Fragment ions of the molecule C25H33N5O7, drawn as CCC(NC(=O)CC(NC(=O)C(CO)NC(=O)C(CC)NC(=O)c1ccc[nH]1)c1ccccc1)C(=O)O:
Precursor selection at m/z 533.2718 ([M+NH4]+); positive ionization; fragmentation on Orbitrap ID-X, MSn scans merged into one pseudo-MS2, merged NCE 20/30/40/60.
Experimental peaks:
HIGH (> 30 %): 94.0287 [C5H4NO+] 103.0542 [C8H7+] 106.0651 [C7H8N+] 131.0492 [C9H7O+] 193.0974 [C10H13N2O2+] 235.1081 [C12H15N2O3+] 338.1713 [C16H24N3O5+]
MID (5–30 %): 58.0650 [C3H8N+] 60.0444 [C2H6NO+] 77.0385 [C6H5+] 91.0542 [C7H7+] 105.0698 [C8H9+] 146.0965 [C10H12N+] 151.0867 [C8H11N2O+] 179.0819 [C9H11N2O2+] 251.1392 [C13H19N2O3+]
